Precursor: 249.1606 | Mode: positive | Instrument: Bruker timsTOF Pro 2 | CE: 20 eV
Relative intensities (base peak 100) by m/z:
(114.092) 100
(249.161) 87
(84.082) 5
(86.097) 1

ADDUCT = [M+H]+
NEUTRAL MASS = 248.1525
FRAGMENTS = 114.092 C6H12NO+, 84.082 C5H10N+
FORMULA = C14H20N2O2
RDBE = 6
SMILES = c1cc(C)cc(NC(=O)C2CN(CC)CCO2)c1
